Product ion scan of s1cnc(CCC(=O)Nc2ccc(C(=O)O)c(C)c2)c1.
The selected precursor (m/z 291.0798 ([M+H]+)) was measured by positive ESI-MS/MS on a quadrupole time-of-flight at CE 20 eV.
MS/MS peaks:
over 30% at m/z 140.017.
5 to 30% at m/z 112.022.
up to 5% at m/z 273.070 291.080.
Collision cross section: 172.3
